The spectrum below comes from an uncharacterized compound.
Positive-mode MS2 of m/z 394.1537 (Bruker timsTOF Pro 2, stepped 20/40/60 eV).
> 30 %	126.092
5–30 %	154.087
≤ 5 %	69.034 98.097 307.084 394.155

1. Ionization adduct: [M+H]+
2. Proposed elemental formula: C19H24ClN3O4
3. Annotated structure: CCC(C(=O)Nc1ccc(C(=O)N2CCOCC2)c(Cl)c1)N1CCCC1=O
